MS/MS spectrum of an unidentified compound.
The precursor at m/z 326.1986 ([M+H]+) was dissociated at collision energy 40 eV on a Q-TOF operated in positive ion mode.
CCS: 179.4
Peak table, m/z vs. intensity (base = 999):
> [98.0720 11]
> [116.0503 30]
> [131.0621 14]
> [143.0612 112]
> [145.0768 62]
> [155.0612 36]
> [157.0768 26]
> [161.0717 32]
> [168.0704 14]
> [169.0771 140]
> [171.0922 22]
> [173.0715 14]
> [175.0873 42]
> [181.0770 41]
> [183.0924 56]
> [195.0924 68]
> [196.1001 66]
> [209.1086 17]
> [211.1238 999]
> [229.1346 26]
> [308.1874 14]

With [M+H]+ as the ion type, we get M = 326.1986 - 1.0073 = 325.1913.
My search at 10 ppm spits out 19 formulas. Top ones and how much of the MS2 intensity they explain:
C14H31NO5S -3.0 ppm, 71%
C18H23N5O +3.3 ppm, 98%
C10H27N7O3S +5.3 ppm, 80%
Formula C18H23N5O matches the most product ion signal (+3.3 ppm, 10 rings plus double bonds).
Explaining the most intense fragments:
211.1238 C14H15N2+, loss of C4H9N3O
196.1001 C13H12N2+, loss of C5H12N3O
195.0924 C13H11N2+, loss of C5H13N3O
183.0924 C12H11N2+, loss of C6H13N3O
169.0771 C11H9N2+, loss of C7H15N3O
145.0768 C9H9N2+, loss of C9H15N3O
143.0612 C9H7N2+, loss of C9H17N3O
Candidate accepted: Cc1nc(C)n(CC2CCCN(c3ccc(C#N)cc3CO)C2)n1, C18H23N5O.
